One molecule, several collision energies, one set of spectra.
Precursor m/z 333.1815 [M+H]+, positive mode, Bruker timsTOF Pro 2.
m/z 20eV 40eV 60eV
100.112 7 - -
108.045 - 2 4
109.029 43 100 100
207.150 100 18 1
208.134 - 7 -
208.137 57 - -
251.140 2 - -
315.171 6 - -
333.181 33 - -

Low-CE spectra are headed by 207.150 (C12H19N2O+); high-CE spectra are headed by 109.029 (C6H5O2+).
{"formula": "C18H24N2O4", "name": "2-methyl-N-{4-methyl-1-[(2-methylfuran-3-yl)formamido]pentan-2-yl}furan-3-carboxamide", "smiles": "Cc1occc1C(=O)NCC(CC(C)C)NC(=O)c1ccoc1C"}
